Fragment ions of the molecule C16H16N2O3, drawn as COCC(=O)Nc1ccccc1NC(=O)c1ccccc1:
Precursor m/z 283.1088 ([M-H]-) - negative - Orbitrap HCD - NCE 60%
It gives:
133.0401	82	C7H5N2O-
193.0763	100	C13H9N2-
211.0869	7	C13H11N2O-
